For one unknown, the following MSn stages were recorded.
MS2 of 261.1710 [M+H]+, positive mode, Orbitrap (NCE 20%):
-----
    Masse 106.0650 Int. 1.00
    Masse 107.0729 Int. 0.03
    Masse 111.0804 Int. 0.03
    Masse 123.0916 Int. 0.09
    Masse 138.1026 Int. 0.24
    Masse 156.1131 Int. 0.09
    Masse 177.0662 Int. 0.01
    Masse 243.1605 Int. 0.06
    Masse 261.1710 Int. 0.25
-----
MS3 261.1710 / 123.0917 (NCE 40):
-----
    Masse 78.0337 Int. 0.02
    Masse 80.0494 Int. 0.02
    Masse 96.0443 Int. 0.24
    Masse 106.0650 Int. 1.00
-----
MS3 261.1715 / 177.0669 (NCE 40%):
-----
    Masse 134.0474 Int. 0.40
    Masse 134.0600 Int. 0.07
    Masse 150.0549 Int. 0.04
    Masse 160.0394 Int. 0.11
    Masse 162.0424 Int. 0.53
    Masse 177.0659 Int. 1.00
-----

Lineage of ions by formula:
C14H21N4O+, minus C7H10N2O gives C7H11N2+
Formula	C14H20N4O
Smiles	CC(C)C(O)Cc1cn(C(C)c2ccccn2)nn1
